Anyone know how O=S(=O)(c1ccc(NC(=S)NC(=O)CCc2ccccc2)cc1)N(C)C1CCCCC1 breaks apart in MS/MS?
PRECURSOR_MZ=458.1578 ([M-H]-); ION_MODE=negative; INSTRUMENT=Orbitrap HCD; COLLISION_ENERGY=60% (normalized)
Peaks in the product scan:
223.0984|0.31
155.0032|0.89 C6H5NO2S-
148.0755|1.00 C9H10NO-
132.0317|0.92
116.0371|0.35
107.0367|0.59
57.9749|0.69 CNS-
41.9979|0.83 CNO-
